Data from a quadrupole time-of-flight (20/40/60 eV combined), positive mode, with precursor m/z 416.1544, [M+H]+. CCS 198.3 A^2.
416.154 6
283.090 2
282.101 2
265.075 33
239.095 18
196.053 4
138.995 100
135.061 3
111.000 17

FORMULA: C22H23ClFN3O2
SMILES: O=C(NC1CC1c1cccc(F)c1)N1CCCN(C(=O)c2ccc(Cl)cc2)CC1
